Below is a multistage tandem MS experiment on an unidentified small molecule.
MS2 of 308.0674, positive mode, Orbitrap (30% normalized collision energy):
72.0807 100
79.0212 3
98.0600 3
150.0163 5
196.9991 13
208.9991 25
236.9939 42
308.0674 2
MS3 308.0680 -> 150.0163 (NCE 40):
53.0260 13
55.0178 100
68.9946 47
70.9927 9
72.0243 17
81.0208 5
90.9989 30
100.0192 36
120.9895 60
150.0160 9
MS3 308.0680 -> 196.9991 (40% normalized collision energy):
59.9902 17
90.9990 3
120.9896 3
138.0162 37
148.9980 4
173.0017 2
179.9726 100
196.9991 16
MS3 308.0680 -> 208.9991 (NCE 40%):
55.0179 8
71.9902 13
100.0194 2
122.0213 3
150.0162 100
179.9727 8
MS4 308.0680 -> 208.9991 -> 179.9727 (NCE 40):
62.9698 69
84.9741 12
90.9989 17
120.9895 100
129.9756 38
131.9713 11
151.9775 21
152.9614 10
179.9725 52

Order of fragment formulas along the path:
C11H13F3N3O2S+ -(C6H9NO)-> C5H4F3N2OS+
C11H13F3N3O2S+ -(C5H9NO)-> C6H4F3N2OS+ -(CH3N)-> C5HF3NOS+
Adduct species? [M+H]+
Chemical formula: C11H12F3N3O2S
SMILES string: n1c(SCC(=O)N2CCCC2)[nH]c(C(F)(F)F)cc1=O
